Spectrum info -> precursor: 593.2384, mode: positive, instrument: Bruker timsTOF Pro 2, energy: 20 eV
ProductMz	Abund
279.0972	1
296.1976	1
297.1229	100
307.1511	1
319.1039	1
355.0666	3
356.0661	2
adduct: [2M+H]+
formula: C17H16N2O3
fragments: 297.1229 C17H17N2O3+
